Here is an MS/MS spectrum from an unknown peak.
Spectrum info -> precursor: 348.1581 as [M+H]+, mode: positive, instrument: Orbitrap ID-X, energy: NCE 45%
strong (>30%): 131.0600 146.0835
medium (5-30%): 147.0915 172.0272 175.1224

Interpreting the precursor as [M+H]+ gives M = 348.1581 - 1.0073, i.e. 347.1508 Da.
Q: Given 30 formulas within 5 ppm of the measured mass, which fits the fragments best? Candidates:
C16H22N5O2P -0.8 ppm, 100%
C17H22ClN5O -1.3 ppm, 100%
C12H19F2N7O3 -2.7 ppm, 100%
Equally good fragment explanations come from C17H22ClN5O and C16H22N5O2P. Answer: C17H22ClN5O, with -1.3 ppm error and RDBE 9.
Working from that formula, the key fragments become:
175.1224 C11H15N2+, loss of C6H8ClN3O
172.0272 C6H7ClN3O+, loss of C11H16N2
147.0915 C9H11N2+, loss of C8H12ClN3O
146.0835 C9H10N2+, loss of C8H13ClN3O
131.0600 C8H7N2+, loss of C9H16ClN3O
Answer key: 4-chloro-N'-[4-(diethylamino)benzylidene]-1,3-dimethyl-1H-pyrazole-5-carbohydrazide (C17H22ClN5O); SMILES C(C)N(CC)c1ccc(C=NNC(=O)c2c(Cl)c(C)nn2C)cc1
